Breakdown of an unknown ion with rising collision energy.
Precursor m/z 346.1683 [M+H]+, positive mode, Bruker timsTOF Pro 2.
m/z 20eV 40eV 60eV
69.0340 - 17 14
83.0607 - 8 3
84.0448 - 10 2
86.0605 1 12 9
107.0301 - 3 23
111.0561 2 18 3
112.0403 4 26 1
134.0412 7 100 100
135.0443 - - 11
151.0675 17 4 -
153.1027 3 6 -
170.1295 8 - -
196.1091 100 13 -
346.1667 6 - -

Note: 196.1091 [C9H14N3O2+] is the top peak at low CE, replaced by 134.0412 [C8H5FN+] once the energy is high.
Main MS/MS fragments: 196.1091 C9H14N3O2+; 151.0675 C8H8FN2+; 134.0412 C8H5FN+; 107.0301 C7H4F+; 86.0605 C4H8NO+; 69.0340 C4H5O+. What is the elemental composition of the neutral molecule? C17H20FN5O2. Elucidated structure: C(#N)c1ccc(CNC(=O)NCCCc2nc(C(C)C)no2)c(F)c1.
